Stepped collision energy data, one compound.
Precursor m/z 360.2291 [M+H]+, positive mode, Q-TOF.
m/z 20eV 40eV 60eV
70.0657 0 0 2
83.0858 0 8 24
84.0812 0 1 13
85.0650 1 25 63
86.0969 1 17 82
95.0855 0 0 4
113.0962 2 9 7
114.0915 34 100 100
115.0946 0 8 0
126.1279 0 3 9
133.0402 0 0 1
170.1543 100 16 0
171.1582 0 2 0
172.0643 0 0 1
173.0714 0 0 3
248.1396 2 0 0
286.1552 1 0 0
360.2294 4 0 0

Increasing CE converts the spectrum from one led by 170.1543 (C10H20NO+) to one led by 114.0915 (C6H12NO+).
MS2 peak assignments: 170.1543 C10H20NO+; 114.0915 C6H12NO+; 86.0969 C5H12N+; 85.0650 C5H9O+; 84.0812 C5H10N+; 83.0858 C6H11+. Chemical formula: C20H29N3O3. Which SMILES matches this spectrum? CCOc1ccc(-c2noc(CN(CC)C3CCOC(C)(C)C3)n2)cc1.
